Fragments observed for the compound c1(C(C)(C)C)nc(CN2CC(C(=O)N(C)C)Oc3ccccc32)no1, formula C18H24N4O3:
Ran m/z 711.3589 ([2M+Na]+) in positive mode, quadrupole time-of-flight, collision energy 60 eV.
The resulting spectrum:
tall [over 30%]: 219.114
medium [5 to 30%]: 148.076 174.055 367.174
Ion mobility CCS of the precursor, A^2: 249.5
